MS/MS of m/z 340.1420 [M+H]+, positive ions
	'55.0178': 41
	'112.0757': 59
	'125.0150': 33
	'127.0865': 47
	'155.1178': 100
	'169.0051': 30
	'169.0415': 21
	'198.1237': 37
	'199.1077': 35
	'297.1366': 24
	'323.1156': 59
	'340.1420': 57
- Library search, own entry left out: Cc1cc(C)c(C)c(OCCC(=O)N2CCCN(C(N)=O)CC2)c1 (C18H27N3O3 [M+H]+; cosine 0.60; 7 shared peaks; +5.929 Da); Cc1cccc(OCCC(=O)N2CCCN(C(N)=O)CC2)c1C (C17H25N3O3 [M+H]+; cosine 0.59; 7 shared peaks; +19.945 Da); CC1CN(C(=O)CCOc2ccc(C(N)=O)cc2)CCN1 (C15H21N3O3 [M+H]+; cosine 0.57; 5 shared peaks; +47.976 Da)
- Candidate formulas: C16H22ClN3O3 (-0.7 ppm), C9H19ClFN9O2 (+3.8 ppm), C13H23ClFN3O4 (-4.1 ppm); 22 CHNOPSFCl formulas within 5 ppm
- Candidate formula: C16H22ClN3O3
- Fragment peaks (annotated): 323.1156 C16H20ClN2O3+; 199.1077 C9H15N2O3+; 198.1237 C9H16N3O2+; 155.1178 C8H15N2O+; 127.0865 C6H11N2O+; 125.0150 C7H6Cl+; 112.0757 C6H10NO+; 55.0178 C3H3O+
- What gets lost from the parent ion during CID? H3N (ammonia) to 323.1156
- Which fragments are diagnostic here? 125.0150 = chlorobenzyl
- Can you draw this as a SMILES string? O=C(N)N1CCCN(C(=O)C(C)Oc2ccc(Cl)cc2C)CC1
- MS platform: Orbitrap ID-X, MSn scans merged into one pseudo-MS2
- Collision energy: NCE 15/20/40/60 merged
